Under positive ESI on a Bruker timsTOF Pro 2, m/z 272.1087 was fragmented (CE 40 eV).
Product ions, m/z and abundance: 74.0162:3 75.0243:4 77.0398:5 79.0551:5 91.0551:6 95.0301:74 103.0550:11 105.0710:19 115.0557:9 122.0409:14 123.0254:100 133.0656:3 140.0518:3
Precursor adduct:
[M+H]+
What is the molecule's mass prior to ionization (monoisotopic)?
271.1009
The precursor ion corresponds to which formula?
C16H15FNO2+
Determine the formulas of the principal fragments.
123.0254 C7H4FO+; 122.0409 C7H5FN+; 95.0301 C6H4F+
What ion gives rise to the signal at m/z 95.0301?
C6H4F+
Fragment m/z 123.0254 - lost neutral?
C9H11NO
Empirical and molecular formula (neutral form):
C16H14FNO2
Groups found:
amide; benzene ring; aryl fluoride
Structure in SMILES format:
O=C(NC1(c2ccccc2)COC1)c1cccc(F)c1
Record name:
3-fluoro-N-(3-phenyloxetan-3-yl)benzamide
